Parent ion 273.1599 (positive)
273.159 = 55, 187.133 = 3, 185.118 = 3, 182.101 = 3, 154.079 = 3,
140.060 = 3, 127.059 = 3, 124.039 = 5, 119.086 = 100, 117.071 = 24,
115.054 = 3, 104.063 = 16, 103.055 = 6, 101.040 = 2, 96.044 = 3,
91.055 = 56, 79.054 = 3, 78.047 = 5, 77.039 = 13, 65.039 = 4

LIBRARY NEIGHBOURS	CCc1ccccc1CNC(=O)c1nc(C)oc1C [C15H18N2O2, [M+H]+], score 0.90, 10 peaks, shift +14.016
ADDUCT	[M+H]+
NEUTRAL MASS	272.1525
CANDIDATE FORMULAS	C8H22ClFN6O (-0.5 ppm), C16H20N2O2 (+0.5 ppm), C14H25O3P (-5.5 ppm); 14 CHNOPSFCl formulas within 10 ppm
FORMULA	C16H20N2O2
FRAGMENTS	124.039 C6H6NO2+, 119.086 C9H11+, 117.071 C9H9+, 104.063 C8H8+, 103.055 C8H7+, 91.055 C7H7+, 78.047 C6H6+, 77.039 C6H5+
SMILES	CCc1ncoc1C(=O)N(C)CCc1ccccc1C
NAME	4-ethyl-N-methyl-N-[2-(2-methylphenyl)ethyl]-1,3-oxazole-5-carboxamide
INSTRUMENT	Bruker timsTOF Pro 2
COLLISION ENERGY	stepped 20/40/60 eV
CCS	229.6
